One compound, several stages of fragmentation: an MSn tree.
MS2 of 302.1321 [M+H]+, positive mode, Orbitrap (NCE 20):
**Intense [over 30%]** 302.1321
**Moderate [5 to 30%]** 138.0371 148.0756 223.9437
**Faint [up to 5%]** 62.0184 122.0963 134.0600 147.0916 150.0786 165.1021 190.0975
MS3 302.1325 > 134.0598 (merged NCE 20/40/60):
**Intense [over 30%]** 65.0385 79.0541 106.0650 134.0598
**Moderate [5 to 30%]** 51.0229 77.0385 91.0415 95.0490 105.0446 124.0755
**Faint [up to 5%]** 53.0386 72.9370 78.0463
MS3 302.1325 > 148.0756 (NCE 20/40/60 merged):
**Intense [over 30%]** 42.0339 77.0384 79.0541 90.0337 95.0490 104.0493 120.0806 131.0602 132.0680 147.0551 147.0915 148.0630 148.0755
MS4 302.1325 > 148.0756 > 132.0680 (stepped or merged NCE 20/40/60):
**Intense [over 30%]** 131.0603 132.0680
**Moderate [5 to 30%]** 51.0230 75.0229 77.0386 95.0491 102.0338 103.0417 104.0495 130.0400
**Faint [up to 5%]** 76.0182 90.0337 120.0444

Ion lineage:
C16H20N3OS+ -(C8H12N2S)-> C8H8NO+
C16H20N3OS+ -(C7H10N2S)-> C9H10NO+
{"formula": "C16H19N3OS", "smiles": "CCc1ccc(C=NNC(=O)c2cccc(N(C)C)c2)s1"}
